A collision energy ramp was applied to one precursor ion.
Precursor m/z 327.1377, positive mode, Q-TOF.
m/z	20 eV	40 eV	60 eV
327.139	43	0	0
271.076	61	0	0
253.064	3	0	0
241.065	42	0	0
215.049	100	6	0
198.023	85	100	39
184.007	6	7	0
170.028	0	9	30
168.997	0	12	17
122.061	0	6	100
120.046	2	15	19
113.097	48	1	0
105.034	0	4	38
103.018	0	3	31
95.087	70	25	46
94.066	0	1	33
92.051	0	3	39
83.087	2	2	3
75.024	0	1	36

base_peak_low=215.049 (C8H11N2O3S+); base_peak_high=122.061 (C7H8NO+)
- State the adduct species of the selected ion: [M+H]+
- Formula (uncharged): C15H22N2O4S
- Candidate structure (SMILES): c1cc(C(=O)NC2CCOC(C)(C)C2)cc(S(=O)(=O)NC)c1
